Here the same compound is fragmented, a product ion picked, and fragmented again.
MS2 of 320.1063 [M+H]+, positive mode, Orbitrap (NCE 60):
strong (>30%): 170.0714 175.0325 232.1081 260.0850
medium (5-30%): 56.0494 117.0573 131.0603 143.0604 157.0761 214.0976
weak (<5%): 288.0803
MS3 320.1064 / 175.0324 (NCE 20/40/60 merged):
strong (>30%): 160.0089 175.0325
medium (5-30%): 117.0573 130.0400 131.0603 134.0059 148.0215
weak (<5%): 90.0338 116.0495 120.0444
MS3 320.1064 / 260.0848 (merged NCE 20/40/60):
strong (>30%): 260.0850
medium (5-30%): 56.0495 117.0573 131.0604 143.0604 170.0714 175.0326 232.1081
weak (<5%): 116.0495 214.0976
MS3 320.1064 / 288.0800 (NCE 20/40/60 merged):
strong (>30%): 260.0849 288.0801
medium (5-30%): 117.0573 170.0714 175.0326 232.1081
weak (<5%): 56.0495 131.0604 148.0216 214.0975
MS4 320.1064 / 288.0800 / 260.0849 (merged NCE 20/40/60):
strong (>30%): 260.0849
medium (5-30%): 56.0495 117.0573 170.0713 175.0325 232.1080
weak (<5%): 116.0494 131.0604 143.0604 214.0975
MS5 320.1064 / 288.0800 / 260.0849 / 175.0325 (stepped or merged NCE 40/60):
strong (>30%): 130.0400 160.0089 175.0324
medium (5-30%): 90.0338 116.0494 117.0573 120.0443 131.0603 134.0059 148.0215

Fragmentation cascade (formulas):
C15H18N3O3S+, minus C6H11NO3 gives C9H7N2S+
C15H18N3O3S+, minus C2H4O2 gives C13H14N3OS+
C15H18N3O3S+, minus CH4O gives C14H14N3O2S+, minus CO gives C13H14N3OS+, minus C4H7NO gives C9H7N2S+
From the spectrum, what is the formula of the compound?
C15H17N3O3S
Molecular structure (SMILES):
COC(=O)CSc1nc(N2CCOCC2)c2ccccc2n1
